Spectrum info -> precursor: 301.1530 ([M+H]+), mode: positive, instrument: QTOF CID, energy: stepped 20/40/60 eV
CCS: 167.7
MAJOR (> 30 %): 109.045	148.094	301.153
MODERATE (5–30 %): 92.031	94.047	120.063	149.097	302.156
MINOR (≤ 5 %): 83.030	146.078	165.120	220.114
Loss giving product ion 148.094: C8H8FNO. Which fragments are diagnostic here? 109.045 = fluorobenzyl. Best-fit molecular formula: C15H19F3N2O. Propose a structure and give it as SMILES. O=C(Cc1cccc(F)c1)NC1CCN(CC(F)F)CC1.
